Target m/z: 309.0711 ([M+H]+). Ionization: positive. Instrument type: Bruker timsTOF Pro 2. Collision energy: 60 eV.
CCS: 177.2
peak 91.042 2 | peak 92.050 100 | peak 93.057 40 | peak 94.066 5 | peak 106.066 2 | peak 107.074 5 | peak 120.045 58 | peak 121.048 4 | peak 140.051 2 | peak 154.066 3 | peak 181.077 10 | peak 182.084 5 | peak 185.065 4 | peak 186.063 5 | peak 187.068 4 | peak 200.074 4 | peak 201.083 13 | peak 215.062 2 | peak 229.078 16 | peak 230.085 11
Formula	C14H13FN2O3S
Precursor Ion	C14H14FN2O3S+
Fragments	229.078 C13H10FN2O+, 120.045 C7H6NO+, 92.050 C6H6N+
Smiles	O=S(C)(=O)c1ccc(NC(=O)c2cccnc2C)cc1F
